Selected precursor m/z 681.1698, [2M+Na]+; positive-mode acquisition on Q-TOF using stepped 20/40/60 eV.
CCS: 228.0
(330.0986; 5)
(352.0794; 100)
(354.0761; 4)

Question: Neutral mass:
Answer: 329.0897
Question: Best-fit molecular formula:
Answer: C15H17F2NO3S
Question: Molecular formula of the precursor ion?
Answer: C30H34F4N2NaO6S2+
Question: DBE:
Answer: 7
